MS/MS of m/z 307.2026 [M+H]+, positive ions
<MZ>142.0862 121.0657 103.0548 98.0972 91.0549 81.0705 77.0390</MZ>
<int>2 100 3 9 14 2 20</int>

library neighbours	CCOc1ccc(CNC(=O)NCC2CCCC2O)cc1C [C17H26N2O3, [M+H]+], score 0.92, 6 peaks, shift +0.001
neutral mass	306.1943
formula	C17H26N2O3
diagnostic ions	91.0549 = benzyl/tropylium, 77.0390 = phenyl
smiles	CCOc1ccc(CNC(=O)N2CCCC2(C)CO)cc1C
instrument	Bruker timsTOF Pro 2
collision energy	60 eV
ccs	183.5
